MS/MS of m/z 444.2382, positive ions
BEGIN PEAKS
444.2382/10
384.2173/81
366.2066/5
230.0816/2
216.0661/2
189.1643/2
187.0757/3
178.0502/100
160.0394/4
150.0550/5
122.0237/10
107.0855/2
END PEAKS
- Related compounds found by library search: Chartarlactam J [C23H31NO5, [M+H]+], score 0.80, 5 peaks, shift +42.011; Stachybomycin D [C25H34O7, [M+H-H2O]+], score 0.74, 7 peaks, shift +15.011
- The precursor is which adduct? [M+H]+
- What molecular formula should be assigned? C25H33NO6
- What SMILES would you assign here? CC(=O)OC1CC2(C)C(CCC(C)C23Cc2c(O)cc4c(c2O3)CNC4=O)C(C)(C)C1O
- Best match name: Stachyin A
- MS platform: Orbitrap ID-X, MSn scans merged into one pseudo-MS2
- Collision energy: stepped or merged NCE 15/20/40/60
